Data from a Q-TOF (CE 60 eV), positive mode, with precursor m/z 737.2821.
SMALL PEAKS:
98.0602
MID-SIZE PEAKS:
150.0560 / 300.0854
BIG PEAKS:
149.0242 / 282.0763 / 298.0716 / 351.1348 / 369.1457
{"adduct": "[2M+H]+", "neutral_mass": "368.1372", "formula": "C20H20N2O5", "smiles": "COc1ccc(C(=O)N2CCCC2)cc1NC(=O)c1ccc(C(=O)O)cc1"}
